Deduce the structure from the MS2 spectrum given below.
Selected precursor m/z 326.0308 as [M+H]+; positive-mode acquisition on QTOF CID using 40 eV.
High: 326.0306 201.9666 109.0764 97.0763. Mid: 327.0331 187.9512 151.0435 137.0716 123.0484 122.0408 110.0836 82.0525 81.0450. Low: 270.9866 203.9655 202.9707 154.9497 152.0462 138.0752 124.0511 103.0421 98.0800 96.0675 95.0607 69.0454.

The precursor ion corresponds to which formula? C13H14BrFN3O+
Identify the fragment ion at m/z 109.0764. C6H9N2+
Identify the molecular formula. C13H13BrFN3O
Hydrogen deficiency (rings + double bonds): 8
Substructures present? amide; benzene ring; imidazole; aryl fluoride; aryl bromide
What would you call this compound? N-(4-bromo-2-fluorophenyl)-2-(2-ethyl-1H-imidazol-1-yl)acetamide
Annotated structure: CCc1nccn1CC(=O)Nc1ccc(Br)cc1F
